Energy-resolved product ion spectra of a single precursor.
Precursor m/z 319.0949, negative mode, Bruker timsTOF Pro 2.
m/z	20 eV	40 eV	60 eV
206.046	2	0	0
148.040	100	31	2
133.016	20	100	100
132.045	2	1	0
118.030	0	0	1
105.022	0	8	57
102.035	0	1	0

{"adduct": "[M-H]-", "formula": "C15H16N2O6", "smiles": "C(=O)(COc1ccc(C#N)cc1OC)N1CCOCC1C(=O)O"}
